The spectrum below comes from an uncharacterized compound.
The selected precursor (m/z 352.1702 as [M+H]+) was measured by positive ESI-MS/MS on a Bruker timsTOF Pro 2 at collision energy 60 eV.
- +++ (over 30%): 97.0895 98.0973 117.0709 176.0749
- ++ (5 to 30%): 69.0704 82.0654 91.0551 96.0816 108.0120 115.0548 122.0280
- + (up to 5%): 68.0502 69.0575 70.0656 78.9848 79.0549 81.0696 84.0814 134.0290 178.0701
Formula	C17H25N3O3S
Smiles	CS(=O)(=O)N1CCC(CNC(=O)NC2Cc3ccccc3C2)CC1
